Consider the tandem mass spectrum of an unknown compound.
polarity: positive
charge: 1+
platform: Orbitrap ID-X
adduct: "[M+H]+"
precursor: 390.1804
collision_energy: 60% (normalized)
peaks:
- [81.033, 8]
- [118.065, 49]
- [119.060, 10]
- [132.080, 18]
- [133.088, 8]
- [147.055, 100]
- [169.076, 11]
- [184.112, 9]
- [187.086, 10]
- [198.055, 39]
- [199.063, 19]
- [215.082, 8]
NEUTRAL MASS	389.1739
PRECURSOR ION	C23H24N3O3+
FORMULA	C23H23N3O3
RDBE	14
SMILES	CC(=O)Nc1ccc(NC(=O)c2ccoc2CN2c3ccccc3CC2C)cc1
